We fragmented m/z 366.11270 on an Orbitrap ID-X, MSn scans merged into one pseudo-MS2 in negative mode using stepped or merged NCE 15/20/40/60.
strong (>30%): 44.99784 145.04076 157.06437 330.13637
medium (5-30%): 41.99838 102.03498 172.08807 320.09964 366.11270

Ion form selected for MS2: [M+Cl]-
Identify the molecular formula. C19H17N5O
Proposed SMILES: c1ccc(-c2nnc(CCNC(=O)c3cccc(C#N)c3)n2C)cc1
